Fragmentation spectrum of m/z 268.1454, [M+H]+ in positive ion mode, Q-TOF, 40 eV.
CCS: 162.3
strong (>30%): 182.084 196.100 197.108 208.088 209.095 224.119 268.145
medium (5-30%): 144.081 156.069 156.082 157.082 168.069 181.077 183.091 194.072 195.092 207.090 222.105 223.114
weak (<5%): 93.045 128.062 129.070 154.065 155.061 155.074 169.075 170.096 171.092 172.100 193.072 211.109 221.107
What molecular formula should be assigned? C16H17N3O
Enter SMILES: Cc1cc(C)c2ncc(C#N)c(N3CCOCC3)c2c1
